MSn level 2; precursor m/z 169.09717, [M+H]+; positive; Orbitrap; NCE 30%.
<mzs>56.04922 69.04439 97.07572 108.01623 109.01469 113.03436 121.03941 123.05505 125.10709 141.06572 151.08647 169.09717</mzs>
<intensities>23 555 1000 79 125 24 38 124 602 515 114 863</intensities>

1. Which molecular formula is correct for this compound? C8H12N2O2
2. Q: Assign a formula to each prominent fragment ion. 125.10709 C7H13N2+, 97.07572 C5H9N2+, 69.04439 C3H5N2+
3. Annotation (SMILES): CCc1c(C(=O)O)cnn1CC
